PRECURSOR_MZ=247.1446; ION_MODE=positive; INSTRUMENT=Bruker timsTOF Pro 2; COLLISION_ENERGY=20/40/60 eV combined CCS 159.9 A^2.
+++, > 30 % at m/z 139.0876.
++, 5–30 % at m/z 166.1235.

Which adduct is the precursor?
[M+H]+
Suggest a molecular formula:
C14H18N2O2
Fragmentation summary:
166.1235 C10H16NO+, 139.0876 C7H11N2O+
Which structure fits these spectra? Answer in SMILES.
C#CCNC(=O)NCC(C)Oc1ccc(C)cc1
